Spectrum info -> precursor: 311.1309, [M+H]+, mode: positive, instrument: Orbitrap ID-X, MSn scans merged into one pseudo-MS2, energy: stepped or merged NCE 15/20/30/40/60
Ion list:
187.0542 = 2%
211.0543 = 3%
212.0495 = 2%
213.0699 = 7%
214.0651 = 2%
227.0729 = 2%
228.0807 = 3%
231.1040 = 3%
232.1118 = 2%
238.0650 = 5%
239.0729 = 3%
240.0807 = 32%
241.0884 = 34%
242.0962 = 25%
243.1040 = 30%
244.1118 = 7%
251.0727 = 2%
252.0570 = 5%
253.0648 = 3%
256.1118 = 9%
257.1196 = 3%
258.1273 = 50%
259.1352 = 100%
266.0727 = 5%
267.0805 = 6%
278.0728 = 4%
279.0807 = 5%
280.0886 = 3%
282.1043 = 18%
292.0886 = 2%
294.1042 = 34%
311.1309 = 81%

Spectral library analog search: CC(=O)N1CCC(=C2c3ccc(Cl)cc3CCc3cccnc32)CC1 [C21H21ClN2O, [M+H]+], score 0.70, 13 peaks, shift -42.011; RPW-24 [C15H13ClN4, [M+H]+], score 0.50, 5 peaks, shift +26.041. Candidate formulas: C14H24F2OS2 (-0.1 ppm), C19H19ClN2 (-0.2 ppm), C10H23N4O3PS (+2.5 ppm), C15H20FN2O2P (-3.3 ppm); 19 CHNOPSFCl formulas within 5 ppm. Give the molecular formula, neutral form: C19H19ClN2. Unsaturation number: 11. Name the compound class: Benzocycloheptapyridines. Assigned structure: Clc1ccc2c(c1)CCc1cccnc1C2=C1CCNCC1. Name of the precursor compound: Desloratadine.
